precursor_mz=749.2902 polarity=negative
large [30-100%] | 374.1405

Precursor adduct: [2M-H]-
Composition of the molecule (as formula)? C20H22FNO5
Formula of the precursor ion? C40H43F2N2O10-
Instrument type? Bruker timsTOF Pro 2
CE: 20 eV
Collision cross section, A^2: 269.5
